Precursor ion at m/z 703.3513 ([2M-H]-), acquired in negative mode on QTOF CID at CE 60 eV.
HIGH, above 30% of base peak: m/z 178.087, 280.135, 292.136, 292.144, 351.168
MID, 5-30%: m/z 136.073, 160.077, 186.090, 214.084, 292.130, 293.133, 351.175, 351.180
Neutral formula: C21H24N2O3. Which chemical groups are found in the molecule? amide, phenol, benzene ring. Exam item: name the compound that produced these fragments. 2-(2-acetyl-1,2,3,4-tetrahydroisoquinolin-1-yl)-N-[(3-hydroxyphenyl)methyl]-N-methylacetamide. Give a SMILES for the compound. CC(=O)N1CCc2ccccc2C1CC(=O)N(C)Cc1cccc(O)c1.
